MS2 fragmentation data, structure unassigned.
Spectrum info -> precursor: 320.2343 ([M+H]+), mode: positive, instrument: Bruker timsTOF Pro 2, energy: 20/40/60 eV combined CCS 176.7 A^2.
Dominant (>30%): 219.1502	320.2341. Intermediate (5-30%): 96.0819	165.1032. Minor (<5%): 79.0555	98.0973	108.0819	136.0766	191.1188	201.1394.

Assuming [M+H]+, subtracting the adduct gives 320.2343 - 1.0073 = 319.2270 Da for the neutral.
Mass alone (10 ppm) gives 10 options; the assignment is C18H29N3O2, error +3.3 ppm, RDBE 6.
Fragment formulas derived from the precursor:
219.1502 C13H19N2O+, loss of C5H11NO
191.1188 C11H15N2O+, loss of C7H15NO
165.1032 C9H13N2O+, loss of C9H17NO
136.0766 C8H10NO+, loss of C10H20N2O
96.0819 C6H10N+, loss of C12H20N2O2
Explained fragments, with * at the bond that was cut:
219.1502 *C1CCN(Cc2noc3c2CCCC3)CC1
136.0766 *Cc1noc2c1CCCC2
96.0819 *CN1CCC(*)CC1
Solution: 3-{[4-(3-methylmorpholin-4-yl)piperidin-1-yl]methyl}-4,5,6,7-tetrahydro-1,2-benzoxazole (C18H29N3O2), SMILES CC1COCCN1C1CCN(Cc2noc3c2CCCC3)CC1.
